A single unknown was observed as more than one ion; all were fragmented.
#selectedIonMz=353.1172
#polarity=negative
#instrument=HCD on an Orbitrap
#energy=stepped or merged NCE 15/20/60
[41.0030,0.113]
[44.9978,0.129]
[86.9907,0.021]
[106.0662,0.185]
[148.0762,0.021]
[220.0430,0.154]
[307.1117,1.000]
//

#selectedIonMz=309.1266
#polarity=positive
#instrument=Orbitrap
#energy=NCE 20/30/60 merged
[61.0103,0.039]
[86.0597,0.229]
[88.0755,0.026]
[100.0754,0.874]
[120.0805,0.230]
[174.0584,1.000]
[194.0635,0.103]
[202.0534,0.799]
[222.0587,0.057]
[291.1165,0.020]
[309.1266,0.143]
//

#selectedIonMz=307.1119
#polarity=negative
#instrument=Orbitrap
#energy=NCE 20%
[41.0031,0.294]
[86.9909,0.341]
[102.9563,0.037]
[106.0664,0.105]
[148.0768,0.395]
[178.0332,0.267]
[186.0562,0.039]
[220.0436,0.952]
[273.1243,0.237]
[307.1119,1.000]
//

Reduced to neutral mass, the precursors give 308.1190 from 353.1172 as [M+HCOO]-; 308.1193 from 309.1266 as [M+H]+; 308.1192 from 307.1119 as [M-H]-.
formula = C15H20N2O3S
fragments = from the [M+HCOO]- precursor, 307.1117 C15H19N2O3S-, 220.0430 C11H10NO2S-, 106.0662 C7H8N-, 41.0030 C2HO-
smiles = Cc1ccc(NC(=O)CSCC(=O)N2CCOCC2)cc1
